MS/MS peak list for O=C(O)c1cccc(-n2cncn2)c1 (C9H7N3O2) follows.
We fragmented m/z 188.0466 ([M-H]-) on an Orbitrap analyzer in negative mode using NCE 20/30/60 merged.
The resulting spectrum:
mz:68.025; h:100; ion:C2H2N3-
mz:117.045; h:56
mz:144.056; h:45; ion:C8H6N3-
mz:188.046; h:11; ion:C9H6N3O2-
